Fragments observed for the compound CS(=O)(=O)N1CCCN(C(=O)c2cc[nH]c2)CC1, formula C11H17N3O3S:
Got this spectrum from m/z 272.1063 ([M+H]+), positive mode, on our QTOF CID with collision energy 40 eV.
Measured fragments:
mass_to_charge 94.029 relInt 1.00 | mass_to_charge 99.092 relInt 0.04 | mass_to_charge 101.108 relInt 0.11 | mass_to_charge 179.085 relInt 0.21
